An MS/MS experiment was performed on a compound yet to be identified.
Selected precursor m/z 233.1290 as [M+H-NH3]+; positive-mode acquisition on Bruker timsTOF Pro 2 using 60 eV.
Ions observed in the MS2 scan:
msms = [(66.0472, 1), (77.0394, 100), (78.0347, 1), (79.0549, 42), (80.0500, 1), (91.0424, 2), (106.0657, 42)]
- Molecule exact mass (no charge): 249.1477
- Fragment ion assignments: 106.0657 C7H8N+, 77.0394 C6H5+
- Identify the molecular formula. C13H19N3O2
- Count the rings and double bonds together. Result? 6
- Can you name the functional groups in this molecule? amide, pyridine
- What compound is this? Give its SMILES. Cc1cnc(C(=O)N(C)C(C)(C)C(N)=O)c(C)c1
- Name: 2-[1-(3,5-dimethylpyridin-2-yl)-N-methylformamido]-2-methylpropanamide
